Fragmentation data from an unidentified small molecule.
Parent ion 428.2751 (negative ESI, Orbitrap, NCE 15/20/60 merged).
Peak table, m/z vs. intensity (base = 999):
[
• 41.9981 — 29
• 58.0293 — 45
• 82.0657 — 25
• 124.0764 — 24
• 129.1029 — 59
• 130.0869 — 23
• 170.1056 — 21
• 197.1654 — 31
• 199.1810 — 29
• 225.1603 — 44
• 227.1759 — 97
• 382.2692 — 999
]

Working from [M+HCOO]-: M = 428.2751 - 44.9982 = 383.2769 Da.
Candidate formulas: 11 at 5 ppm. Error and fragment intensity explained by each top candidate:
C13H34FN9O3 +0.1 ppm, 95%
C21H38FN3S -0.4 ppm, 100%
C14H38N7O3P -1.2 ppm, 95%
C18H39F2N3OS -3.4 ppm, 95%
C20H37N3O4 -3.9 ppm, 100%
Result: C20H37N3O4 (-3.9 ppm, RDBE 4). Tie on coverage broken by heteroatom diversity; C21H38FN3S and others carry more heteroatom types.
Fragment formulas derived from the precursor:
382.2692 C20H36N3O4-, loss of formic acid from the adduct (CH2O2)
227.1759 C12H23N2O2-, loss of C9H15NO4
225.1603 C12H21N2O2-, loss of C9H17NO4
197.1654 C11H21N2O-, loss of C10H17NO5
129.1029 C6H13N2O-, loss of C15H25NO5
58.0293 C2H4NO-, loss of C19H34N2O5
Which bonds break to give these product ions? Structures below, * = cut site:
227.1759 *NC(CC(C)C)C(=O)NC(C=O)CCCC
225.1603 *NC(CC(C)C)C(=O)NC(C=O)CCCC
58.0293 *NC(C)=O
What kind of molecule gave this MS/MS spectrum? Amino acids, peptides, and analogues
Pretty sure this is Calpain inhibitor I, C20H37N3O4, SMILES CCCCC(C=O)NC(=O)C(CC(C)C)NC(=O)C(CC(C)C)NC(C)=O.
